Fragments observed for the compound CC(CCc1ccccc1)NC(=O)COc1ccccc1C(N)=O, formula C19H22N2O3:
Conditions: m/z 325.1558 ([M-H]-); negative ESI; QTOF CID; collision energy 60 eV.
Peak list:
74.0240:5 | 92.0505:100 | 93.0334:5 | 102.0360:4 | 116.0511:9 | 117.0461:22 | 118.0320:12 | 118.0660:28
